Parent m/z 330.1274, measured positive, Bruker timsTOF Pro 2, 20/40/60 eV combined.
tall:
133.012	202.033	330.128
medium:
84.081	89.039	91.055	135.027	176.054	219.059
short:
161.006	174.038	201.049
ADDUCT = [M+H]+
FORMULA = C17H19N3O2S
SMILES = C1(=O)NCCCCC1NC(=O)c1sc(C)nc1-c1ccccc1
